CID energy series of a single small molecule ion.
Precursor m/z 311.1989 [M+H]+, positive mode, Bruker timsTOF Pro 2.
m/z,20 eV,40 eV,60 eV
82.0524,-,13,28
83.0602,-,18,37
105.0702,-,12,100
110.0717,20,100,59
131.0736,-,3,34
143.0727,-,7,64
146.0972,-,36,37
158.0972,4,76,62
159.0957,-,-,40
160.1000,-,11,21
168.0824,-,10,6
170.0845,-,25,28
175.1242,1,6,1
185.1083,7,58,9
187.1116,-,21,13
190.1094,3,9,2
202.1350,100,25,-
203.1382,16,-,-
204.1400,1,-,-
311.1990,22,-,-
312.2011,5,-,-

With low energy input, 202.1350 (C12H16N3+) is the prominent product ion; with high energy input, 105.0702 (C8H9+) is.
FRAGMENTS: 202.1350 C12H16N3+; 187.1116 C11H13N3+; 185.1083 C12H13N2+; 170.0845 C11H10N2+; 110.0717 C5H8N3+; 105.0702 C8H9+; 83.0602 C4H7N2+; 82.0524 C4H6N2+
FORMULA: C17H22N6
NAME: 1-(2,5-dimethylphenyl)-5-methyl-N-[1-(2-methyl-2H-1,2,3-triazol-4-yl)ethyl]-1H-pyrazol-4-amine
SMILES: c1c(C)ccc(C)c1-n1ncc(NC(C)c2cnn(C)n2)c1C
